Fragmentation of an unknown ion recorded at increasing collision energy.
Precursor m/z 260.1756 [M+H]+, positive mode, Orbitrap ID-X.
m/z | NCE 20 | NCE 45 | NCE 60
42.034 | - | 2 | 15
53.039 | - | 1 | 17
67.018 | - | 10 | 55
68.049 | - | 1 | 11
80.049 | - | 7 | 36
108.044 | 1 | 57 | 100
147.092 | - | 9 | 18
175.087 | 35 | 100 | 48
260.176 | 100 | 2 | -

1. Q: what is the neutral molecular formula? C15H21N3O
2. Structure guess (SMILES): Cc1nc(C2CC2)nc(C)c1C(=O)NCC1CCC1
